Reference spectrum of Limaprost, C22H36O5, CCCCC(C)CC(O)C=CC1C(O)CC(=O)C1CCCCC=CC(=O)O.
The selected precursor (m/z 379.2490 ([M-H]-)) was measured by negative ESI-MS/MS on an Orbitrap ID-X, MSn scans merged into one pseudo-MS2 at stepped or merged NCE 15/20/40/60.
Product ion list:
<mz>106.0423 109.0658 121.0658 145.0656 189.1284 216.1515 233.1178 299.2371 317.2476 343.2265 361.2372 379.2479</mz>
<abundance>0.13 0.04 0.03 0.02 0.56 0.03 0.43 0.98 0.05 1.00 0.12 0.07</abundance>
<ann>"C7H6O-" "C7H9O-" "C8H9O-" "C10H9O-" "C13H17O-" "C15H20O-" "C14H17O3-" "C21H31O-" "C21H33O2-" "C22H31O3-" "C22H33O4-" "C22H35O5-"</ann>
